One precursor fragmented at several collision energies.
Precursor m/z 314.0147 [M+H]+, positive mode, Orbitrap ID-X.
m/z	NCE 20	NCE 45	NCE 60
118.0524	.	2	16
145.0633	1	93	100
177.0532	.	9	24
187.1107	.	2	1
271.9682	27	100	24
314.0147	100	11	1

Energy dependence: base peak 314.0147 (C11H13IN3+) at low CE -> 145.0633 (C8H7N3+) at high CE.
Formula: C11H12IN3
Smiles: CC(C)Nc1ncnc2ccc(I)cc12
Name: 6-iodo-N-(propan-2-yl)quinazolin-4-amine
